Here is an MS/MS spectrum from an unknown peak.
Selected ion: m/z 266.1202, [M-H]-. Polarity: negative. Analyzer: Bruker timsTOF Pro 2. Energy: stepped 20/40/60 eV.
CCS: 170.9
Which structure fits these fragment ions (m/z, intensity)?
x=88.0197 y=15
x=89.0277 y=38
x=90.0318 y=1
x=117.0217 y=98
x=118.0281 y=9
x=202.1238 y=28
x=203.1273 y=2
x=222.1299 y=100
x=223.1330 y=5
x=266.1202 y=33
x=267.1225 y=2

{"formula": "C14H18FNO3", "groups": "carboxylic acid; amide; benzene ring; aryl fluoride", "smiles": "CCC(C)(CC)NC(=O)c1ccc(C(=O)O)cc1F"}
